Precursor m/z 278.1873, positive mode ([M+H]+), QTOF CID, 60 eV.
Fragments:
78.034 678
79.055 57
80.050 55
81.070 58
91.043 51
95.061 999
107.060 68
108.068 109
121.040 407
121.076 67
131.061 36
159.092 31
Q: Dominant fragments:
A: 121.040 C6H5N2O+, 108.068 C6H8N2+, 107.060 C6H7N2+, 95.061 C5H7N2+, 78.034 C5H4N+
Q: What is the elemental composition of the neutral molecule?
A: C15H23N3O2
Q: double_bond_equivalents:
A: 6
Q: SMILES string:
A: CC1OCCCC1C(=O)Nc1cc(CN(C)C)ccn1
